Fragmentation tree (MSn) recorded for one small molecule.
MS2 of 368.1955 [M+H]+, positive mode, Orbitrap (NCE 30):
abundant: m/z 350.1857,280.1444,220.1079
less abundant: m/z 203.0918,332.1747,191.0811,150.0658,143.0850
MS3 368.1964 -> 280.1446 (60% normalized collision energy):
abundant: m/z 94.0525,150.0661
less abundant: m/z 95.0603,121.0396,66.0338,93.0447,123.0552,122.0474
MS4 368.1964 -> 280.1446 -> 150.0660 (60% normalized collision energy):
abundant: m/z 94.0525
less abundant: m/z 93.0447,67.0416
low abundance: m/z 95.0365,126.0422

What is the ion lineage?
C21H26N3O3+ -(C4H8O2)-> C17H18N3O+ -(C10H10)-> C7H8N3O+
FORMULA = C21H25N3O3
SMILES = c1c(C(=O)N2CCC(O)(c3ccccc3)CC2)ccnc1NC(=O)C(C)C
